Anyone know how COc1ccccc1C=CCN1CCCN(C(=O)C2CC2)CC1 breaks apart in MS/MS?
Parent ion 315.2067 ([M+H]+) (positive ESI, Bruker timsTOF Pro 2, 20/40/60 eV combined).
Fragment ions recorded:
91.054 (0.36) "C7H7+"
103.054 (0.03) "C8H7+"
104.062 (0.02) "C8H8+"
107.049 (0.07) "C7H7O+"
115.054 (0.15) "C9H7+"
117.069 (0.07) "C9H9+"
119.085 (0.04) "C9H11+"
131.049 (0.07) "C9H7O+"
132.057 (0.11) "C9H8O+"
147.081 (1.00) "C10H11O+"
CCS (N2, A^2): 170.7
